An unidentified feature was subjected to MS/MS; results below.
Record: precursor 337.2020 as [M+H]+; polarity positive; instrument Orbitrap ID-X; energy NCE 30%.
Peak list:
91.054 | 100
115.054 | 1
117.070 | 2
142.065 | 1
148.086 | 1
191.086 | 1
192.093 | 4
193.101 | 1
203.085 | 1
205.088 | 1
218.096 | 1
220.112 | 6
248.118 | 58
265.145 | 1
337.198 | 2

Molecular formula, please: C20H24N4O. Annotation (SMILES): CC(C)(CO)NCc1nn(Cc2ccccc2)nc1-c1ccccc1.
